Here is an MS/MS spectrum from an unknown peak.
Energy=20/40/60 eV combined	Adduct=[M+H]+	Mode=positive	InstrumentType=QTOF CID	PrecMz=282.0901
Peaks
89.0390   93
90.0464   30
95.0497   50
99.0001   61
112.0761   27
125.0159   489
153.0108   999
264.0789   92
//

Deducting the [M+H]+ adduct from the precursor gives 282.0901 - 1.0073 = 281.0828 Da.
Accurate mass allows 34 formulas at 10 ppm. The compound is C14H16ClNO3 (+3.4 ppm, 7 rings plus double bonds).
Main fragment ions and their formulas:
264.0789 C14H15ClNO2+, loss of water (H2O)
153.0108 C8H6ClO+, loss of C6H11NO2
125.0159 C7H6Cl+, loss of C7H11NO3; chlorobenzyl
95.0497 C6H7O+, loss of C8H10ClNO2
89.0390 C7H5+, loss of C7H12ClNO3
Correct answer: Cc1cc(Cl)ccc1C(=O)NC1CCCC1C(=O)O with formula C14H16ClNO3
